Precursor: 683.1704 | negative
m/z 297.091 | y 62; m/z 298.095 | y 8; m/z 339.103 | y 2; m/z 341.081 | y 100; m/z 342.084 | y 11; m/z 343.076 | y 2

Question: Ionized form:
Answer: [2M-H]-
Question: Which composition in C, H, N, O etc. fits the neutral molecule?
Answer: C14H18N2O6S
Question: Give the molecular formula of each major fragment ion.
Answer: 341.081 C14H17N2O6S-, 297.091 C13H17N2O4S-
Question: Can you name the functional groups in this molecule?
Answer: carboxylic acid; amide; sulfonamide; benzene ring; morpholine
Question: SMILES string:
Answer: Cc1cc(C(N)=O)cc(S(=O)(=O)N2CCOCC2CC(=O)O)c1
Question: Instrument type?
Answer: Bruker timsTOF Pro 2
Question: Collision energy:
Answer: 40 eV
Question: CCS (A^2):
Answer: 233.5
